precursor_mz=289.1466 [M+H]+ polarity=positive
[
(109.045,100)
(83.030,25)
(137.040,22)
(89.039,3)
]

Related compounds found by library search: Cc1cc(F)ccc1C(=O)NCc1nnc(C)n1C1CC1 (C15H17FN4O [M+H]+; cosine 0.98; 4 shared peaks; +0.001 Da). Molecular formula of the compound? C15H17FN4O. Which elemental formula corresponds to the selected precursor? C15H18FN4O+. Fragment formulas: 137.040 C8H6FO+; 109.045 C7H6F+. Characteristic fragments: 109.045 = fluorobenzyl. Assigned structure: n1cncn1C1CCN(C(=O)c2ccc(C)c(F)c2)CC1. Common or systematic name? 1-(3-fluoro-4-methylbenzoyl)-4-(1H-1,2,4-triazol-1-yl)piperidine. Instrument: Bruker timsTOF Pro 2. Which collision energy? 60 eV. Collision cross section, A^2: 169.4.
